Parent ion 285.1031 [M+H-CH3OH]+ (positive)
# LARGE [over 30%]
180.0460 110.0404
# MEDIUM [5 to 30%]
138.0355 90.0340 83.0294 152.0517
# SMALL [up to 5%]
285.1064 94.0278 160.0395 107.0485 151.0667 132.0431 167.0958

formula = C17H17FN2O3
groups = amide; methoxy; benzene ring; aryl fluoride
smiles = COCc1ccc(NC(=O)c2ccc(F)c(NC(C)=O)c2)cc1
name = 3-acetamido-4-fluoro-N-[4-(methoxymethyl)phenyl]benzamide
instrument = Bruker timsTOF Pro 2
collision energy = stepped 20/40/60 eV
ccs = 163.0
